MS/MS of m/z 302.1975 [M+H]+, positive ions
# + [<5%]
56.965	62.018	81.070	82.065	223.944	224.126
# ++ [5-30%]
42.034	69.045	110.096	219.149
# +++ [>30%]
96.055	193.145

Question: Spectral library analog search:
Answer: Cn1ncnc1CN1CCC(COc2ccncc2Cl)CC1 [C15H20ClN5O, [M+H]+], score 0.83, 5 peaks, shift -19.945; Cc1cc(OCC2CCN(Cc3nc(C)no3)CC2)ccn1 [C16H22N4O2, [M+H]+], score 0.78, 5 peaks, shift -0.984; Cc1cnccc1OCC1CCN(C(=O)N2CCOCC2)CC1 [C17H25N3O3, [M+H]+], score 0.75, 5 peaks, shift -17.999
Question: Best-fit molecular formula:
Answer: C16H23N5O
Question: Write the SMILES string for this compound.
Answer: Cc1cccnc1OCC1CCN(Cc2nncn2C)CC1
Question: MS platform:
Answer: Orbitrap ID-X, MSn scans merged into one pseudo-MS2
Question: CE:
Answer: NCE 15/20/40/60 merged
